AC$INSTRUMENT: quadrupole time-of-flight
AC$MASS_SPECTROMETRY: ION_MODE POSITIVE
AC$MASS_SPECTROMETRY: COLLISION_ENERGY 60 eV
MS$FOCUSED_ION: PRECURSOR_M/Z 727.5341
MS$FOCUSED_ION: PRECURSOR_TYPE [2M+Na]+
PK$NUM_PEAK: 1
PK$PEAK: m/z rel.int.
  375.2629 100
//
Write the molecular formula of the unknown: C20H36N2O3.
